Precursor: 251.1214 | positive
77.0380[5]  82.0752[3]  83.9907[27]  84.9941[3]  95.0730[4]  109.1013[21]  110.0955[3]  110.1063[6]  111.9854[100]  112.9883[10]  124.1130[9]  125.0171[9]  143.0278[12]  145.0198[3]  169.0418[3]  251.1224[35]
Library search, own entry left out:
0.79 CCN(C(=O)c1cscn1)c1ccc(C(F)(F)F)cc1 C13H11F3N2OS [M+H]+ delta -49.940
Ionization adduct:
[M+H-CH3OH]+
Candidate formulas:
C14H22N2O2S (+0.5 ppm), C11H23FN2O3S (-3.6 ppm), C19H19FO (-5.9 ppm); 23 CHNOPSFCl formulas within 10 ppm
What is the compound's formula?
C14H22N2O2S
Ring/double-bond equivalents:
5
Does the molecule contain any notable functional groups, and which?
amide, methoxy, thiazole
In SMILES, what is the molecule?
CCC1(CC)C(OC)CC1N(C)C(=O)c1cscn1
Which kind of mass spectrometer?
Bruker timsTOF Pro 2
CE:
20/40/60 eV combined
Collision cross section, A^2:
157.0
